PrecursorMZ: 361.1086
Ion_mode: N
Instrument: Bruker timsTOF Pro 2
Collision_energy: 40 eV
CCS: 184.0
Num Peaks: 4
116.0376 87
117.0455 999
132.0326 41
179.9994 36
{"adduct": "[M-H]-", "formula": "C15H18N6O3S", "smiles": "COCc1nc2n(n1)CCCC2NS(=O)(=O)c1c[nH]c2ncccc12"}
